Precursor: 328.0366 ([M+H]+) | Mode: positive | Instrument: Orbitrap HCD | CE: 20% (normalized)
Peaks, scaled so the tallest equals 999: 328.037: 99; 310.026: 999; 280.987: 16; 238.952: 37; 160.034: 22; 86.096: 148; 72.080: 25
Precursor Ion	C14H19BrNOS+
Fragments	310.026 C14H17BrNS+; 238.952 C10H8BrS+; 86.096 C5H12N+
Neutral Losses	H2O (water) to 310.026
Formula	C14H18BrNOS
Groups	alcohol; tertiary amine; benzene ring; thiophene; aryl bromide
Smiles	CCN(CC)CC(O)c1cc2cc(Br)ccc2s1
